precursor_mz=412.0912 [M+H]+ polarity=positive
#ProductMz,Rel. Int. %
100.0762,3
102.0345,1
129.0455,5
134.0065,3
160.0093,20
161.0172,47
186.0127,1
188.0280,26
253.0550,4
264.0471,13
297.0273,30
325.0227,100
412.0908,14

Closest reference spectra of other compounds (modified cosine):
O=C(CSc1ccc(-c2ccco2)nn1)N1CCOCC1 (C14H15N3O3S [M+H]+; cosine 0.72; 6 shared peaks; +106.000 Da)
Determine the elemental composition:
C19H17N5O2S2
Precursor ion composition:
C19H18N5O2S2+
Label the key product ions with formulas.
325.0227 C15H9N4OS2+; 297.0273 C14H9N4S2+; 253.0550 C13H9N4S+
Which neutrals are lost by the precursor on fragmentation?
C4H9NO (morpholine) to 325.0227
Structure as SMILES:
O=C(CSc1nc2ccccc2c2nc(-c3cccs3)nn12)N1CCOCC1
Instrument:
Bruker timsTOF Pro 2
Collision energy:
stepped 20/40/60 eV
CCS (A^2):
199.2
